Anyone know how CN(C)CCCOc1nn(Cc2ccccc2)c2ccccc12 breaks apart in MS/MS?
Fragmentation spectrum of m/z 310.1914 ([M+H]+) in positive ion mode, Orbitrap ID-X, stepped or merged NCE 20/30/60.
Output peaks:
S (30-100%) | 58.0650 [C3H8N+]	86.0961 [C5H12N+]
M (5-30%) | 310.1918 [C19H24N3O+]
W (0-5%) | 91.0541 [C7H7+]	265.1341 [C17H17N2O+]
